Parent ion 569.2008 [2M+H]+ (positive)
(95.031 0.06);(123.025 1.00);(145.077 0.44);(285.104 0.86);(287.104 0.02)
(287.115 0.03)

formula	C16H13FN2O2
smiles	O=C1NCCN(C(=O)c2ccc(F)cc2)c2ccccc21
name	1-(4-fluorobenzoyl)-2,3,4,5-tetrahydro-1H-1,4-benzodiazepin-5-one
instrument	Bruker timsTOF Pro 2
collision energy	20/40/60 eV combined
ccs	226.9
